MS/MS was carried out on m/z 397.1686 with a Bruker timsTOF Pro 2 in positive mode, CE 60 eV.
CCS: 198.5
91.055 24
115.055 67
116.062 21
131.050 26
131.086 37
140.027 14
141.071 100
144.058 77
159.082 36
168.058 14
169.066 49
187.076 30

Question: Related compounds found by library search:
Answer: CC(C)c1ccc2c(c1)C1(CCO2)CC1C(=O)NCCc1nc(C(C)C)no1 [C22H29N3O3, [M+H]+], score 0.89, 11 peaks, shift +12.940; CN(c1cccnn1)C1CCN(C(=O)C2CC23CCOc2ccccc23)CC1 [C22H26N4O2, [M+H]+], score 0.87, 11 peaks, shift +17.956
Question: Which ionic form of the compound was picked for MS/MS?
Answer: [M+H]+
Question: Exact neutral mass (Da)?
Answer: 396.1605
Question: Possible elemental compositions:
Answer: C16H24F4N4OS (+1.6 ppm), C23H25ClN2O2 (+2.2 ppm), C16H19F3N8O (-5.2 ppm); 115 CHNOPSFCl formulas within 10 ppm
Question: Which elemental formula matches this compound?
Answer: C23H25ClN2O2
Question: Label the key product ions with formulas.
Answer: 169.066 C12H9O+, 141.071 C11H9+, 115.055 C9H7+
Question: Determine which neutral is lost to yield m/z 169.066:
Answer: C11H17ClN2O
Question: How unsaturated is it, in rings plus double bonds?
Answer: 12
Question: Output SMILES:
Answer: O=C(NCC1CCN(c2ccccc2Cl)C1)C1CC12CCOc1ccccc12
